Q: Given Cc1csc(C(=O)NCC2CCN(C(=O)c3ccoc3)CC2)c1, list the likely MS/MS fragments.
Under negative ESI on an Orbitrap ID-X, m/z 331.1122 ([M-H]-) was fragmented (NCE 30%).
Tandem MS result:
Masse 41.9980 Int. 5, Masse 97.0111 Int. 100, Masse 109.0288 Int. 5, Masse 233.0921 Int. 16, Masse 331.1105 Int. 5
